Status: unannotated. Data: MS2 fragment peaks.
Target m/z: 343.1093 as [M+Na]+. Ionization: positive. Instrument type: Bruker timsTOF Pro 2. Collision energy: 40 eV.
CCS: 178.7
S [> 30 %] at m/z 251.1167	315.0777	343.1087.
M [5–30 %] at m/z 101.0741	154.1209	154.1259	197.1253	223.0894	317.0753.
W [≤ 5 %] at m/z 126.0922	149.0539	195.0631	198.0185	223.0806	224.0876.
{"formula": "C16H20N2O3S", "smiles": "O=C(CCN1CCCS1(=O)=O)N1C2CCC1c1ccccc12"}
